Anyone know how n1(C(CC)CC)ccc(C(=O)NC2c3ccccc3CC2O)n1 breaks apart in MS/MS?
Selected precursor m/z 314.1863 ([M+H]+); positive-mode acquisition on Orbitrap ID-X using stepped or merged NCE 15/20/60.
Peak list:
above 30% of base peak at m/z 95.0236 [C4H3N2O+]; 182.1288 [C9H16N3O+]; 183.1129.
5-30% at m/z 105.0695 [C8H9+]; 113.0342; 133.0646 [C9H9O+]; 165.1022 [C9H13N2O+].
below 5% at m/z 79.0539 [C6H7+].
